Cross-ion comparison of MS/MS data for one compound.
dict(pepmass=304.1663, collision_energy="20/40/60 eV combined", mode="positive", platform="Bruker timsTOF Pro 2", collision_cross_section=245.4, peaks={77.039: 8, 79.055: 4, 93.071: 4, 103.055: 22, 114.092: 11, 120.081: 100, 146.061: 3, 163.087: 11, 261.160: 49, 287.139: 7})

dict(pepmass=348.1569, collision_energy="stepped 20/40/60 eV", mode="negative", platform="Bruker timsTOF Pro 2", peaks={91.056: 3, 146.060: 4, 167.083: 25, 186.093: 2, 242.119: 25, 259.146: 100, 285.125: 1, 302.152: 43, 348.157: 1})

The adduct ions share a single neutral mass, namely 303.1590 from 304.1663 as [M+H]+, 303.1587 from 348.1569 as [M+HCOO]-.
formula	C16H21N3O3
fragments	from the [M+HCOO]- precursor, 302.152 C16H20N3O3-; 259.146 C15H19N2O2-; 242.119 C15H16NO2-; 167.083 C8H11N2O2-; 146.060 C9H8NO-
smiles	C1CC2OC1CC2NC(=O)C(Cc1ccccc1)NC(N)=O
